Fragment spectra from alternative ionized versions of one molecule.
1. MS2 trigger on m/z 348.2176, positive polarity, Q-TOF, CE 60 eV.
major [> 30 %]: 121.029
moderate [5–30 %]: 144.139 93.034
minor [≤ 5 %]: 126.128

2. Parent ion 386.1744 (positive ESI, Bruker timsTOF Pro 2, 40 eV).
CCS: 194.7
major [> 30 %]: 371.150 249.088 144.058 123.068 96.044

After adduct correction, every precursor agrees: 347.2103 from 348.2176 as [M+H]+, 347.2112 from 386.1744 as [M+K]+.
Deduce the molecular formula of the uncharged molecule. C20H29NO4. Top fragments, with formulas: from the [M+K]+ precursor, 371.150 C19H26KNO4+; 144.058 C10H8O+; 123.068 C7H9NO+; 96.044 C5H6NO+. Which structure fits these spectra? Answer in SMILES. CC(C)C1(CO)CCN(C(=O)c2ccc(OC3CCOCC3)cc2)C1.
